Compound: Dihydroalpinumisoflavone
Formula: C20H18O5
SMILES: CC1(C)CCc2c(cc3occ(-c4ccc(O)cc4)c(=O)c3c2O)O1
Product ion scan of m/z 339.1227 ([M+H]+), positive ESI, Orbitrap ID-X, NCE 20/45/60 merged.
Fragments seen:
339.122 / 66 | 283.060 / 100 | 255.065 / 3 | 183.029 / 4 | 165.018 / 6 | 141.018 / 2 | 121.028 / 4
